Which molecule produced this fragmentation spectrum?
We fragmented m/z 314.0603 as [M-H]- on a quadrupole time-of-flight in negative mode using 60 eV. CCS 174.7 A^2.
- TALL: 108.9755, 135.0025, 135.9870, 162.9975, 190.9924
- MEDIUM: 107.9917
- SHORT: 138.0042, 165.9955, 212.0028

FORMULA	C15H13N3O3S
SMILES	COc1ccc(C(=O)Nc2nc3c(OC)cccc3s2)cn1
NAME	6-methoxy-N-(4-methoxy-1,3-benzothiazol-2-yl)pyridine-3-carboxamide
